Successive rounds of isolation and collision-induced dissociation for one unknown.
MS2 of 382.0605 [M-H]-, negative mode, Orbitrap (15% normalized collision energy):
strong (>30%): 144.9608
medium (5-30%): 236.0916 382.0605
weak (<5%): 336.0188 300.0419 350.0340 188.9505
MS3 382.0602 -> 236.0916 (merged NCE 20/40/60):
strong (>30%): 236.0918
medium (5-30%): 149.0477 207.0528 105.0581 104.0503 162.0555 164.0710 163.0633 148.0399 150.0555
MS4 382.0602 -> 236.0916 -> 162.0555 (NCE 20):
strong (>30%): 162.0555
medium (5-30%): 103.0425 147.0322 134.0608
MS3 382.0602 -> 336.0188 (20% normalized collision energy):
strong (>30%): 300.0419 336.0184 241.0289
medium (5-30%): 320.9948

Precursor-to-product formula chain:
C18H18Cl2NO4- -(C6H4Cl2)-> C12H14NO4- -(C3H6O2)-> C9H8NO2-
C18H18Cl2NO4- -(C2H6O)-> C16H12Cl2NO3-
Q: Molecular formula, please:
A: C18H19Cl2NO4
Q: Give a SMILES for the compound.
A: CCOC(=O)C1=C(C)NC(C)=C(C(=O)OC)C1c1cccc(Cl)c1Cl
Q: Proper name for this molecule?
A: felodipine
